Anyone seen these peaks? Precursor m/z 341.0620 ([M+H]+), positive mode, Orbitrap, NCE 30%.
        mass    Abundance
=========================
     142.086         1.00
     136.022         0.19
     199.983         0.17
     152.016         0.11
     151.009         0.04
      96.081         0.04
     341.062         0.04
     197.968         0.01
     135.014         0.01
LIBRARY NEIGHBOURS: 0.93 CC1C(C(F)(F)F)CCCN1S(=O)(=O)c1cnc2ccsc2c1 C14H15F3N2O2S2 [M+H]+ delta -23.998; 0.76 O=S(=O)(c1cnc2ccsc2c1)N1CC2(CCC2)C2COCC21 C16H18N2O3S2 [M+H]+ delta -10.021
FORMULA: C14H16N2O4S2
PRECURSOR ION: C14H17N2O4S2+
FRAGMENTS: 199.983 C7H6NO2S2+, 142.086 C7H12NO2+, 136.022 C7H6NS+
GROUPS: carboxylic acid, sulfonamide, pyridine, pyrrolidine, thiophene
SMILES: CCC1C(C(=O)O)CCN1S(=O)(=O)c1cnc2ccsc2c1
NAME: 2-ethyl-1-{thieno[3,2-b]pyridine-6-sulfonyl}pyrrolidine-3-carboxylic acid
